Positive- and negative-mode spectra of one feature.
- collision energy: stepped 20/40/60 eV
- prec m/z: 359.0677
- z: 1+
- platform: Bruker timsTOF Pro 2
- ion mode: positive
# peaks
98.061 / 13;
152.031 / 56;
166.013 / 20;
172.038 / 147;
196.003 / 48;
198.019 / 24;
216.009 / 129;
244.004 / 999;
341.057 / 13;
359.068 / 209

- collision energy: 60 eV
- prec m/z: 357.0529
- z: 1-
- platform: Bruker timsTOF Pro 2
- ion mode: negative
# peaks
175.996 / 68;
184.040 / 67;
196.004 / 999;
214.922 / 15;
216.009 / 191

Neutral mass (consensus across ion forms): 358.0604 from 359.0677 as [M+H]+, 358.0602 from 357.0529 as [M-H]-
1. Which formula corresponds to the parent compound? C15H13F3N2O3S
2. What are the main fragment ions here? from the [M+H]+ precursor, 244.004 C10H5F3NOS+
3. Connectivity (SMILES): N1(C(=O)c2sc3nc(C(F)(F)F)ccc3c2C)CCC(C(=O)O)C1
